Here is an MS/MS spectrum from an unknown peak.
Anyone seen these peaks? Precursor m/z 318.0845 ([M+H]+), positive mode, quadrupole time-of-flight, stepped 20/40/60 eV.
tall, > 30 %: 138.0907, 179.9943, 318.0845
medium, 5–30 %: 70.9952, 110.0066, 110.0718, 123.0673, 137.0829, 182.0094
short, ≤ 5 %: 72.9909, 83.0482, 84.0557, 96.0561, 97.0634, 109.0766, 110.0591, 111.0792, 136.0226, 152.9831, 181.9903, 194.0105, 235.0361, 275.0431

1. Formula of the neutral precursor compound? C14H15N5S2
2. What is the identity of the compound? 4-({3-methyl-5H,6H,7H,8H-[1,2,4]triazolo[4,3-a]pyrazin-7-yl}methyl)-2-(thiophen-3-yl)-1,3-thiazole
3. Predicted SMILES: C1c2nnc(C)n2CCN1Cc1csc(-c2ccsc2)n1
